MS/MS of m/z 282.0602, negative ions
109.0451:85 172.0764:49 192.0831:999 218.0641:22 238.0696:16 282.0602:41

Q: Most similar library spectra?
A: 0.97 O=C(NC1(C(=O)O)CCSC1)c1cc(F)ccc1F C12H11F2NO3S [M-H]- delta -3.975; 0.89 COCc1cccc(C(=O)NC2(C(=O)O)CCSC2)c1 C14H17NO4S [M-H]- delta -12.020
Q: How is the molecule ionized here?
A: [M-H]-
Q: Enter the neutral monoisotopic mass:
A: 283.0678
Q: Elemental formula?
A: C13H14FNO3S
Q: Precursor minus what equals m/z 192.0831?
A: C2H2O2S
Q: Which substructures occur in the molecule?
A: carboxylic acid; amide; thioether; benzene ring; aryl fluoride
Q: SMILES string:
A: Cc1ccc(F)c(C(=O)NC2(C(=O)O)CCSC2)c1
Q: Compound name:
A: 3-(2-fluoro-5-methylbenzamido)thiolane-3-carboxylic acid
Q: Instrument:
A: Bruker timsTOF Pro 2
Q: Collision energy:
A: 20 eV
Q: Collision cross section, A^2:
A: 179.1
